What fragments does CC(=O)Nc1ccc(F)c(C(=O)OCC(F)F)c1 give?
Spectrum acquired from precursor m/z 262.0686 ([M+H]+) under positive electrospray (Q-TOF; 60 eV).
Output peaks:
ms2 <- data.frame(MZ = c(63.023, 65.020, 65.039, 75.022, 83.029, 90.034, 92.049, 95.030, 109.045, 110.040, 111.048, 112.056, 138.036),
  i = c(0.04, 0.11, 0.03, 0.02, 1.00, 0.18, 0.03, 0.06, 0.09, 0.53, 0.57, 0.09, 0.07))
CCS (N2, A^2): 158.9
